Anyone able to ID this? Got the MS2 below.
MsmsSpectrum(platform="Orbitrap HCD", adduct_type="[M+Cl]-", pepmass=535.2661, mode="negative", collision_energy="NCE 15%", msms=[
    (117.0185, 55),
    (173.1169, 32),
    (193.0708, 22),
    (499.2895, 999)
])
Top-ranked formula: C26H44O9. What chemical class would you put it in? Lipids and lipid-like molecules > Fatty Acyls > Fatty acids and conjugates. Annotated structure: CC(=CC(=O)OCCCCCCCCC(=O)O)CC1OCC(CC2OC2C(C)C(C)O)C(O)C1O. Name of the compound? Mupirocin.
